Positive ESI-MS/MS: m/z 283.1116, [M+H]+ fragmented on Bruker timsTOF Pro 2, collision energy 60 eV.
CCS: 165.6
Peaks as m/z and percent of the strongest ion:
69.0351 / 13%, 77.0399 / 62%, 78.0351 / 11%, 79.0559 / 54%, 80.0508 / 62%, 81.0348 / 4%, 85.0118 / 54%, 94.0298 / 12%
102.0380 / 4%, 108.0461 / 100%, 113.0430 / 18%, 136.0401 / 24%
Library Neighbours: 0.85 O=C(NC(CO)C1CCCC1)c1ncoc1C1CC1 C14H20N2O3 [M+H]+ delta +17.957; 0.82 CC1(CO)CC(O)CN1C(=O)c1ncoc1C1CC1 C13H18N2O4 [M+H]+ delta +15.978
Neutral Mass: 282.1038
Candidate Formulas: C13H18N2O3S (+1.8 ppm), C18H15FO2 (-4.6 ppm), C7H19N6O2PS (+5.5 ppm), C13H15FN2O4 (+9.7 ppm); 30 CHNOPSFCl formulas within 10 ppm
Formula: C13H18N2O3S
Precursor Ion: C13H19N2O3S+
Name: 5-cyclopropyl-N-[4-(hydroxymethyl)thian-4-yl]-1,3-oxazole-4-carboxamide
Smiles: O=C(NC1(CO)CCSCC1)c1ncoc1C1CC1
